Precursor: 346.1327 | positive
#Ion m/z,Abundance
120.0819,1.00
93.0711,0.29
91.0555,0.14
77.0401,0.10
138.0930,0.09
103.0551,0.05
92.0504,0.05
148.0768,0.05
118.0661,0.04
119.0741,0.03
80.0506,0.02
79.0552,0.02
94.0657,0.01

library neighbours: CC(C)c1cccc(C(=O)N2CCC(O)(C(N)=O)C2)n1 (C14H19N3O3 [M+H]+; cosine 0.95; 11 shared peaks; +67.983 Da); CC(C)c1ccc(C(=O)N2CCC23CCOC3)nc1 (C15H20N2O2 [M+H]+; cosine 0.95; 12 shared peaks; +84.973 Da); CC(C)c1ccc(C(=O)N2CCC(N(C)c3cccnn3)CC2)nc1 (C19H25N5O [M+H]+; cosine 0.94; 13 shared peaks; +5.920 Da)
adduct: [M+H]+
candidate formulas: C13H17F2N5O4 (+1.6 ppm), C16H25ClNO3P (-1.8 ppm), C18H20ClN3O2 (+3.0 ppm), C24H15N3 (-3.4 ppm), C12H27NO6S2 (-7.4 ppm); 64 CHNOPSFCl formulas within 10 ppm
formula: C18H20ClN3O2
fragments: 148.0768 C9H10NO+, 120.0819 C8H10N+, 118.0661 C8H8N+, 103.0551 C8H7+, 93.0711 C7H9+, 92.0504 C6H6N+, 91.0555 C7H7+, 77.0401 C6H5+
diagnostic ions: 77.0401 = phenyl
smiles: CC(C)c1ccc(C(=O)NCC(=O)Nc2ccc(C)cc2Cl)nc1
instrument: Bruker timsTOF Pro 2
collision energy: 60 eV
ccs: 266.3
